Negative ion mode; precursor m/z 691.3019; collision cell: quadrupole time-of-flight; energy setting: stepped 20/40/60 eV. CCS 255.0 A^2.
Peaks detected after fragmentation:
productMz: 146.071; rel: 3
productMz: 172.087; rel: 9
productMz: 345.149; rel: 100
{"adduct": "[2M-H]-", "formula": "C19H18N6O", "precursor_ion": "C38H35N12O2-", "smiles": "N#Cc1ccc(C(=O)N2CCN(Cc3nc4ccccc4[nH]3)CC2)nc1", "name": "6-{4-[(1H-1,3-benzodiazol-2-yl)methyl]piperazine-1-carbonyl}pyridine-3-carbonitrile"}
